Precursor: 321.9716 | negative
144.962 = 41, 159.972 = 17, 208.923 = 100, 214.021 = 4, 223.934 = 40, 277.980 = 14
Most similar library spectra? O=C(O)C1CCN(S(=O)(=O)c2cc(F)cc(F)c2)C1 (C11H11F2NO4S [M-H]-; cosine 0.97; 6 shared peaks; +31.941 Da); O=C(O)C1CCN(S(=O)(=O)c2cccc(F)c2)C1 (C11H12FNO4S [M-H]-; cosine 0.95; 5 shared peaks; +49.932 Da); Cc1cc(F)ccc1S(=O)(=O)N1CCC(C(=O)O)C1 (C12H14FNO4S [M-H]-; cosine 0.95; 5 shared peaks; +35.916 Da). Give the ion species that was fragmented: [M-H]-. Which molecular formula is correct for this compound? C11H11Cl2NO4S. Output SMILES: O=C(O)C1CCN(S(=O)(=O)c2cc(Cl)cc(Cl)c2)C1. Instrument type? Bruker timsTOF Pro 2. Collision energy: 40 eV. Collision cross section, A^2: 172.2.
